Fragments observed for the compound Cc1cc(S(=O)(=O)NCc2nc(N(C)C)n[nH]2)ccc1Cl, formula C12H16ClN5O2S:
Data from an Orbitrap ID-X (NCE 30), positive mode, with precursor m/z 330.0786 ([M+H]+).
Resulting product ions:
71.0600(5%)
125.0816(100%) = C5H9N4+
139.0848(2%) = C5H9N5+
143.0923(17%)
330.0785(7%) = C12H17ClN5O2S+
